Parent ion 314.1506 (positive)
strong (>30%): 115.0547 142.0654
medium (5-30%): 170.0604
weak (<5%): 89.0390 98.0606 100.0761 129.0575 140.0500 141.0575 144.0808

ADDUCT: [M+H]+
CANDIDATE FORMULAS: C17H19N3O3 (+2.2 ppm), C15H24NO4P (-3.1 ppm), C16H24ClNO3 (-3.7 ppm), C17H19F4N (-6.5 ppm); 35 CHNOPSFCl formulas within 10 ppm
FORMULA: C17H19N3O3
GROUPS: amide; alcohol; benzene ring; pyridine; piperidine
SMILES: Cc1c(C(=O)N2CCC(O)(C(N)=O)CC2)cnc2ccccc12
NAME: 4-hydroxy-1-(4-methylquinoline-3-carbonyl)piperidine-4-carboxamide
INSTRUMENT: Bruker timsTOF Pro 2
COLLISION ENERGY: 60 eV
CCS: 174.1
